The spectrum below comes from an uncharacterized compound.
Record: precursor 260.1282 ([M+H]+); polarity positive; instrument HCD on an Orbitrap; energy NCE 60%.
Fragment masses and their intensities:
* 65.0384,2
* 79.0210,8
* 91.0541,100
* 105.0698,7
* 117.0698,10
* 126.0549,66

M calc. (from [M+H]+): 260.1282 - 1.0073 = 259.1209 Da
How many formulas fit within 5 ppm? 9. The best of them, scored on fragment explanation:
C15H17NO3 +0.3 ppm, 96%
C13H19F2NS +1.1 ppm, 62%
C8H17N7OS -2.3 ppm, 61%
C12H18FNO4 -4.1 ppm, 91%
C9H18N5O2P +4.3 ppm, 96%
Rather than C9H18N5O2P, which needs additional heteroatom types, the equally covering C15H17NO3 is selected (+0.3 ppm, RDBE 8).
Observed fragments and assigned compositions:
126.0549 C6H8NO2+, loss of C9H10O
117.0698 C9H9+, loss of C6H9NO3
105.0698 C8H9+, loss of C7H9NO3
91.0541 C7H7+, loss of C8H11NO3; benzyl/tropylium
Suggested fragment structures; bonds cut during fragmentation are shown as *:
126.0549 *n1ccc(=O)c(O)c1C
117.0698 *CC(*)Cc1ccccc1
105.0698 *C(*)Cc1ccccc1
91.0541 *Cc1ccccc1
Conclusion: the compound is Cc1c(O)c(=O)ccn1C(CO)Cc1ccccc1, formula C15H17NO3.
